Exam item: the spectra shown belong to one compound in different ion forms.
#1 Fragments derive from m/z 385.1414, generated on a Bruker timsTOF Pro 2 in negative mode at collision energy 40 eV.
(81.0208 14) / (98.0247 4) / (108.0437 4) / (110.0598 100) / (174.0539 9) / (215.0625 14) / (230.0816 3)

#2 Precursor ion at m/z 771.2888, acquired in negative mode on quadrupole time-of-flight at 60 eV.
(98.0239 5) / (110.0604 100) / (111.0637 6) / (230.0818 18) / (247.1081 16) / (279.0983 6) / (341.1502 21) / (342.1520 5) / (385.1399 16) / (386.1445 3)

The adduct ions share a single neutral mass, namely 386.1487 from 385.1414 as [M-H]-, 386.1480 from 771.2888 as [2M-H]-.
Provide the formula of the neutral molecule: C20H22N2O6. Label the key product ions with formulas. from the [M-H]- precursor, 110.0598 C6H8NO-, 108.0437 C6H6NO-, 98.0247 C4H4NO2-. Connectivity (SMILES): COc1ccc(CN2CC(C(=O)NCc3cc(C(=O)O)c(C)o3)CC2=O)cc1. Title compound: 5-[({1-[(4-methoxyphenyl)methyl]-5-oxopyrrolidin-3-yl}formamido)methyl]-2-methylfuran-3-carboxylic acid.
